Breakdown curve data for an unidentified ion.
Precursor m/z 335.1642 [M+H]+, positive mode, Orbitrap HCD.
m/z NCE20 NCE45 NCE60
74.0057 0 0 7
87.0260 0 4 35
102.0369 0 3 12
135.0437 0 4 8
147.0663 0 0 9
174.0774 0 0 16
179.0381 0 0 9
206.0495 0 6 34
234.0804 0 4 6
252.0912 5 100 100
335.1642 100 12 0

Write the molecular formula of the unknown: C15H22N6OS. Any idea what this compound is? N,N-DIETHYL-1-METHYL-4-(THIOMORPHOLIN-4-YL)-1H-PYRAZOLO[3,4-D]PYRIMIDINE-6-CARBOXAMIDE. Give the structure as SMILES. CCN(CC)C(=O)c1nc(N2CCSCC2)c2cnn(C)c2n1.
